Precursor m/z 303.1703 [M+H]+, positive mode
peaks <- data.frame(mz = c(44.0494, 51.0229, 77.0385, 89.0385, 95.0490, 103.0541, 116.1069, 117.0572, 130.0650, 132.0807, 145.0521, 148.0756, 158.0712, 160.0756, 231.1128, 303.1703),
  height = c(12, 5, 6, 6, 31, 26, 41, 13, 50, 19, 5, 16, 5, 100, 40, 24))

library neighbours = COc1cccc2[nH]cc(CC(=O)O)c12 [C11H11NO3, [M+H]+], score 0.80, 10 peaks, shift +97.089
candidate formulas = C17H22N2O3 (-0.1 ppm), C15H24F2N2S (+0.7 ppm), C14H26ClF3O (+2.0 ppm); 12 CHNOPSFCl formulas within 5 ppm
formula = C17H22N2O3
fragments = 231.1128 C13H15N2O2+, 160.0756 C10H10NO+, 148.0756 C9H10NO+, 132.0807 C9H10N+, 130.0650 C9H8N+, 117.0572 C8H7N+, 116.1069 C6H14NO+, 95.0490 C6H7O+
diagnostic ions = 130.0650 = indolylmethyl (quinolinium); 77.0385 = phenyl
rdbe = 8
smiles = COc1cccc2[nH]cc(CC(=O)N3CCOCC3(C)C)c12
instrument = Orbitrap ID-X, MSn scans merged into one pseudo-MS2
collision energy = stepped or merged NCE 20/30/40/60
